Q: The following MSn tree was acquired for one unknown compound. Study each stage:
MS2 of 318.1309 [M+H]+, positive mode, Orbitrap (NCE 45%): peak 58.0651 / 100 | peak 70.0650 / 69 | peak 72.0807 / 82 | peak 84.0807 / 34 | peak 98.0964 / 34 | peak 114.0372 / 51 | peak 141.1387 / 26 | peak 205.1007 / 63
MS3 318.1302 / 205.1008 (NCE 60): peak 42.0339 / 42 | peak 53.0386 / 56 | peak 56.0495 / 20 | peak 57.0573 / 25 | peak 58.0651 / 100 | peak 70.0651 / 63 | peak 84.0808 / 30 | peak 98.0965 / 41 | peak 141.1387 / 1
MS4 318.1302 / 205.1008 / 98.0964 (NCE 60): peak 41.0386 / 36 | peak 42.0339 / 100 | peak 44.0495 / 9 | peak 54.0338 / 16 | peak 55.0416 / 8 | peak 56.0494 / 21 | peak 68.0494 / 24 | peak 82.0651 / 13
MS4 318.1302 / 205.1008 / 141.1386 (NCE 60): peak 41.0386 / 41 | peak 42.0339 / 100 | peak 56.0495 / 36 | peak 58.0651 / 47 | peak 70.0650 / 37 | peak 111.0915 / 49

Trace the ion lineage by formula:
C13H24N3O2S2+, minus C5H7NS gives C8H17N2O2S+, minus C2H5NO2S gives C6H12N+
C13H24N3O2S2+, minus C5H7NS gives C8H17N2O2S+, minus O2S gives C8H17N2+
1. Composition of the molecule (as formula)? C13H23N3O2S2
2. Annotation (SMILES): C1(CC)CN(C)CCCN1S(=O)(=O)c1nc(C)c(C)s1
